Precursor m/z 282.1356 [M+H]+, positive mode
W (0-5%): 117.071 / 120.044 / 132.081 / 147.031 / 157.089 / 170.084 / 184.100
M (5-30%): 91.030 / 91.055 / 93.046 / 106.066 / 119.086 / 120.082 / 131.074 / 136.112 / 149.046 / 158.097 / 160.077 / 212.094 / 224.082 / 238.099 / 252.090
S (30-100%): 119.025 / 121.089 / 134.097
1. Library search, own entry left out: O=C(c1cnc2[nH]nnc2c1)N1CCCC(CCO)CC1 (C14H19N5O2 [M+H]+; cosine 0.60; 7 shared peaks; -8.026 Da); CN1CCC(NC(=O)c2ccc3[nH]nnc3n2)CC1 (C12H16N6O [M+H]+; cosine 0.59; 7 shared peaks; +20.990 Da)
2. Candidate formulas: C7H17ClFN9 (+1.3 ppm), C15H15N5O (+2.4 ppm), C7H16F5N5O (+2.9 ppm), C11H23NO5S (-4.9 ppm); 17 CHNOPSFCl formulas within 10 ppm
3. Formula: C15H15N5O
4. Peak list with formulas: 160.077 C10H10NO+; 149.046 C6H5N4O+; 136.112 C9H14N+; 134.097 C9H12N+; 131.074 C9H9N+; 121.089 C8H11N+; 120.082 C8H10N+; 119.086 C9H11+
5. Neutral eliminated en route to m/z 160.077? C5H6N4
6. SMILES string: Cc1cc(C)c(NC(=O)c2cnc3[nH]nnc3c2)c(C)c1
7. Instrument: Bruker timsTOF Pro 2
8. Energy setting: 40 eV
9. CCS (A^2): 168.8
